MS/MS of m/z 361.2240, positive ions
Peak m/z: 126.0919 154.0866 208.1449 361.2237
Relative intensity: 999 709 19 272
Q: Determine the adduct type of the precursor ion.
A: [M+H]+
Q: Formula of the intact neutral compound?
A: C19H28N4O3
Q: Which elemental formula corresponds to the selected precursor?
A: C19H29N4O3+
Q: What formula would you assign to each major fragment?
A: 154.0866 C8H12NO2+, 126.0919 C7H12NO+
Q: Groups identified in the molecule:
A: amide; lactam; pyridine; piperazine
Q: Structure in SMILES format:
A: C1CN(c2cccc(OCC)n2)CCN1C(=O)C(CC)N1CCCC1=O
Q: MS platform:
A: Bruker timsTOF Pro 2
Q: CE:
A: 20 eV
Q: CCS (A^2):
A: 181.5
